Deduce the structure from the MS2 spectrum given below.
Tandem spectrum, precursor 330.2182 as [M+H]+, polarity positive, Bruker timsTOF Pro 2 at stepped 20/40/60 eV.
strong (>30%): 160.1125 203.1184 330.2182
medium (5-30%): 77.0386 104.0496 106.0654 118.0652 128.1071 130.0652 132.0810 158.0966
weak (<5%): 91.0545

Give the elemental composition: C19H27N3O2
Identify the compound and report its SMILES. O=C(NC1CCCN(c2ccccc2)C1)N1CCC2(CCOC2)C1
